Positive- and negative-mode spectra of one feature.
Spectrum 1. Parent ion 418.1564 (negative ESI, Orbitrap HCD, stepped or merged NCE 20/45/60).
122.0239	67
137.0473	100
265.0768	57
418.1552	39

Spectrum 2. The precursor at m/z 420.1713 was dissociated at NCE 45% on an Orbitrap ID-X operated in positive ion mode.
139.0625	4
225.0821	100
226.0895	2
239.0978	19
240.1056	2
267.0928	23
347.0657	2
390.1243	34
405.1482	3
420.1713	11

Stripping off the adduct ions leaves 419.1637 from 418.1564 as [M-H]-, 419.1640 from 420.1713 as [M+H]+.
1. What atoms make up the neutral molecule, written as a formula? C24H22FN3O3
2. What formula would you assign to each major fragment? from the [M-H]- precursor, 137.0473 C7H7NO2-
3. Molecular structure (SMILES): C(CC(=O)Nc1cc(OC)ccc1OC)c1c(-c2ccc(F)cc2)nc2ccccn12
